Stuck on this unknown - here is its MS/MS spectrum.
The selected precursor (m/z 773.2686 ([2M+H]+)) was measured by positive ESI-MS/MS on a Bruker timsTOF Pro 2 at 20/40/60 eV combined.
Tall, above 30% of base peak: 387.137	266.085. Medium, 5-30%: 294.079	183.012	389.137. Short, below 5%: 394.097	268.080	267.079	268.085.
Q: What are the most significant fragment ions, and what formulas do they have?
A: 387.137 C20H23N2O4S+, 266.085 C13H16NO3S+, 183.012 C8H7O3S+
Q: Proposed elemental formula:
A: C20H22N2O4S
Q: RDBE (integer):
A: 11
Q: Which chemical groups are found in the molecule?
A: amide; sulfone; benzene ring; piperidine
Q: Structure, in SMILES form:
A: CS(=O)(=O)c1ccc(C(=O)N2CCCC(C(=O)Nc3ccccc3)C2)cc1
